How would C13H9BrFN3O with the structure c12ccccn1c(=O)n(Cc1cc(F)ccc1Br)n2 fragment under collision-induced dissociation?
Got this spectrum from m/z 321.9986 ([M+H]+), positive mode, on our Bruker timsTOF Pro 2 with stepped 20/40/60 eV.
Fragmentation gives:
	{321.9991, 54}
	{243.0806, 8}
	{214.0773, 3}
	{186.9560, 100}
	{148.0510, 5}
	{135.0432, 3}
	{108.0375, 35}
	{107.0297, 19}
	{79.0426, 4}
	{78.0345, 2}
Collision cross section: 158.1
